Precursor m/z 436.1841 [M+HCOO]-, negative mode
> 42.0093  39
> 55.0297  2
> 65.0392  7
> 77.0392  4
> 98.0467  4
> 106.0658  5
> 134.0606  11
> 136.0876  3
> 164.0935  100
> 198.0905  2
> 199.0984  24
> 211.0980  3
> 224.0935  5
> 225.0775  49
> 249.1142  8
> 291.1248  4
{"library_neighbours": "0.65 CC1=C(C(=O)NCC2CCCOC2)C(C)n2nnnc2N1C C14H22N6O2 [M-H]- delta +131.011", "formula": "C19H21N9O", "smiles": "CC1=C(C(=O)Nc2cccc(-c3n[nH]c(C4CC4)n3)c2)C(C)n2nnnc2N1C", "instrument": "Orbitrap ID-X", "collision_energy": "NCE 60"}
